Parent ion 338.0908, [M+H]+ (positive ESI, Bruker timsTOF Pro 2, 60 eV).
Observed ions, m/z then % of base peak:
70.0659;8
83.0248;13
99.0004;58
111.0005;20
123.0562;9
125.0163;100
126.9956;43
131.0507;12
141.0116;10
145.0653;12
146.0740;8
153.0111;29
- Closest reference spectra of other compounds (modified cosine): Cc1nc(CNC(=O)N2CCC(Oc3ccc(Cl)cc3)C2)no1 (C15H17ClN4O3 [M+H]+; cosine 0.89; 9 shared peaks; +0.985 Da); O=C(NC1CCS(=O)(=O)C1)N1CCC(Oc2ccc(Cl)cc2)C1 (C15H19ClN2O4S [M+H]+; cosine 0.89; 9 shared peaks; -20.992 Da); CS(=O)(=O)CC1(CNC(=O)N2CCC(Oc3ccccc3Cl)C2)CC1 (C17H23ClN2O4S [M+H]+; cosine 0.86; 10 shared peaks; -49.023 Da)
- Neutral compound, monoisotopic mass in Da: 337.0829
- Which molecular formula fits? C15H16ClN3O4
- Major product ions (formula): 153.0111 C8H6ClO+; 145.0653 C10H9O+; 131.0507 C9H7O+; 126.9956 C6H4ClO+; 125.0163 C7H6Cl+; 111.0005 C6H4Cl+; 99.0004 C5H4Cl+; 83.0248 C3H3N2O+
- Notes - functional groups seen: amide; benzene ring; pyrrolidine; aryl chloride
- What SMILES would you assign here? Cc1nn(CC(=O)N2CCC(Oc3ccc(Cl)cc3)C2)c(=O)o1
